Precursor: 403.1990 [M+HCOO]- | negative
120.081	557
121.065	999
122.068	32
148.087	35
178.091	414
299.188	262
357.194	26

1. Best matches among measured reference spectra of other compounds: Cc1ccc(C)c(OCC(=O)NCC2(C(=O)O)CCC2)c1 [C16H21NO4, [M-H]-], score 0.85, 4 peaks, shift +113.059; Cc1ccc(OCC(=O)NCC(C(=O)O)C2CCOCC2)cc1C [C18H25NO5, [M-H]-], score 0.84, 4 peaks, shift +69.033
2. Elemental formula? C19H26N4O3
3. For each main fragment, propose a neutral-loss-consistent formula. 299.188 C17H23N4O-, 121.065 C8H9O-, 120.081 C8H10N-
4. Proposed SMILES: Cc1cccc(C)c1OCC(=O)NCC1CC(c2nncn2C)CC1O
5. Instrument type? Bruker timsTOF Pro 2
6. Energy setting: 40 eV
7. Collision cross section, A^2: 193.2
